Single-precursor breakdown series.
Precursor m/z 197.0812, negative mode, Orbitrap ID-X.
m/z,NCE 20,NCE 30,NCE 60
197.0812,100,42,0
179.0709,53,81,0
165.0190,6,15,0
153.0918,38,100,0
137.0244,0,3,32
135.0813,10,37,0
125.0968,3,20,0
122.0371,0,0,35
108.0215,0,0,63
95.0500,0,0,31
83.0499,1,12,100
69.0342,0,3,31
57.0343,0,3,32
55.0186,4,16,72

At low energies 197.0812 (C10H13O4-) dominates the spectrum; 83.0499 (C5H7O-) does so at high energies.
Q: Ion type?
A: [M-H]-
Q: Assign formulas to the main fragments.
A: 179.0709 C10H11O3-, 153.0918 C9H13O2-, 135.0813 C9H11O-, 125.0968 C8H13O-, 122.0371 C7H6O2-, 108.0215 C6H4O2-, 95.0500 C6H7O-, 83.0499 C5H7O-
Q: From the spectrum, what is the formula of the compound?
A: C10H14O4
Q: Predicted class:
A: Fatty Acyls / Fatty acids and conjugates
Q: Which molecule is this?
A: 5-(4-methyl-5-oxo-2H-furan-3-yl)pentanoic acid
Q: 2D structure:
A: CC1=C(CCCCC(=O)O)COC1=O
